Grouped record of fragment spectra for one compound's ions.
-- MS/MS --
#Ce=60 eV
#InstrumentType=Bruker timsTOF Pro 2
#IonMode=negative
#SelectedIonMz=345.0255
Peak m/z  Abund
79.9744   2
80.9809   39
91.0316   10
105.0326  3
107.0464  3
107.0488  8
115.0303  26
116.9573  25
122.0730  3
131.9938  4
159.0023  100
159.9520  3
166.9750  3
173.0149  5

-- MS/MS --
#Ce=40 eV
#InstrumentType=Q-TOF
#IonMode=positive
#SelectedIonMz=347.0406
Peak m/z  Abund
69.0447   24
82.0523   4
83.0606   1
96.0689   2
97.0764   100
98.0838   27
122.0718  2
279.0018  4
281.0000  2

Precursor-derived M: 346.0328 from 345.0255 as [M-H]-; 346.0333 from 347.0406 as [M+H]+.
Formula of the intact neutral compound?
C12H15ClN4O2S2
Annotate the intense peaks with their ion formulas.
from the [M-H]- precursor, 159.9520 C4H2NO2S2-; 131.9938 C4H6NS2-; 122.0730 C6H8N3-; 116.9573 C4H2ClS-; 80.9809 C4HS-
Putative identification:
4-[(5-chlorothiophen-2-yl)sulfonyl]-2-(1H-imidazol-2-yl)-1-methylpiperazine
Assigned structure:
CN1CCN(S(=O)(=O)c2ccc(Cl)s2)CC1c1ncc[nH]1
